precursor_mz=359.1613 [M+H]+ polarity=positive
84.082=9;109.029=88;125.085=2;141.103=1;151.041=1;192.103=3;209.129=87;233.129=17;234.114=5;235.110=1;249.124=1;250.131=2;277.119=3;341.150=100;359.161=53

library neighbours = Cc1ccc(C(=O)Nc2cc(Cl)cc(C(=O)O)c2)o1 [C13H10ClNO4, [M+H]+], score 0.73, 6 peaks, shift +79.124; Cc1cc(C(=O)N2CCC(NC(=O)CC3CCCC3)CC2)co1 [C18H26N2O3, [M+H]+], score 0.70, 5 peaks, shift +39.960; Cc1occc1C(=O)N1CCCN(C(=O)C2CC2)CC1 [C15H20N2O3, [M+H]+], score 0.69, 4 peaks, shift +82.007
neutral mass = 358.1529
formula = C19H22N2O5
fragments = 341.150 C19H21N2O4+; 209.129 C11H17N2O2+; 109.029 C6H5O2+
rdbe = 10
groups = amide; phenol; benzene ring; piperidine; furan
smiles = Cc1occc1C(=O)NC1CCN(C(=O)COc2ccccc2O)CC1
instrument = Bruker timsTOF Pro 2
collision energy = 20 eV
